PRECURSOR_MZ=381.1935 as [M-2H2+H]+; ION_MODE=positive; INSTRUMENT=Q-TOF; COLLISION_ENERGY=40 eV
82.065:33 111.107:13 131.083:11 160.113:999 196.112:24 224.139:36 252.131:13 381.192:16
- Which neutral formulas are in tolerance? C19H33N2O4P (-0.7 ppm), C21H28N4O3 (+3.6 ppm), C17H33FO8 (+4.1 ppm); 57 CHNOPSFCl formulas within 10 ppm
- Formula: C21H28N4O3
- Can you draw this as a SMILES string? CC(C(=O)N1CCC(C2(C)NC(=O)NC2=O)CC1)N1CCc2ccccc2C1
